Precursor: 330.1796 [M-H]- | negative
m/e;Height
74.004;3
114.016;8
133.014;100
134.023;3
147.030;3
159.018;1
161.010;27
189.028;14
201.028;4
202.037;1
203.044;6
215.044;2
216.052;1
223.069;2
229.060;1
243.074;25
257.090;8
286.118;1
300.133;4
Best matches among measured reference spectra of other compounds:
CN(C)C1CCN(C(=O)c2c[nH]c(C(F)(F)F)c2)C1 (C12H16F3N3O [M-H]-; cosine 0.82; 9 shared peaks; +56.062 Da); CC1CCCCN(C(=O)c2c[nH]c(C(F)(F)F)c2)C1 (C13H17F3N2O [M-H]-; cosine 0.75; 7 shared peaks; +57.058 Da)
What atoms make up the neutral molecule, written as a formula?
C16H24F3N3O
Which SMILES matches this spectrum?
CC(C)N(C)CC1CCN(C(=O)c2c[nH]c(C(F)(F)F)c2)CC1
Instrument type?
Bruker timsTOF Pro 2
Which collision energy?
60 eV
Collision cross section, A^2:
187.3
